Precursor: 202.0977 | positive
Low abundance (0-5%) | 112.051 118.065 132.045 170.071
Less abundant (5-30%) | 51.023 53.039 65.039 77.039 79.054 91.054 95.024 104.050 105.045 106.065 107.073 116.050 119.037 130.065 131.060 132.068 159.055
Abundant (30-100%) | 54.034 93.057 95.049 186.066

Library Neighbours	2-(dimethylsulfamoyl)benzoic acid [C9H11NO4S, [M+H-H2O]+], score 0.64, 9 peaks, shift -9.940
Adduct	[M]+
Formula	C11H12N3O+
Fragments	186.066 C10H8N3O+, 170.071 C10H8N3+, 112.051 C4H6N3O+, 95.024 C4H3N2O+, 79.054 C6H7+, 77.039 C6H5+
Class	Pyridazines and derivatives
Smiles	COc1cc(N)cn[n+]1-c1ccccc1
Name	amezinium
Instrument	Orbitrap ID-X
Collision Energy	NCE 60
